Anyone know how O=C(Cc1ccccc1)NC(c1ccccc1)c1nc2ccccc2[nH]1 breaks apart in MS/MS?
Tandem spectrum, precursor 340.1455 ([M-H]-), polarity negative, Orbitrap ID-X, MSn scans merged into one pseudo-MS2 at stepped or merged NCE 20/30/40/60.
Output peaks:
# m/z (Th)	RA	label
41.0142	0.04
117.0454	0.43	C7H5N2-
131.0484	0.03
205.0763	0.20	C14H9N2-
206.0839	0.46	C14H10N2-
222.1025	1.00	C14H12N3-
340.1435	0.02	C22H18N3O-
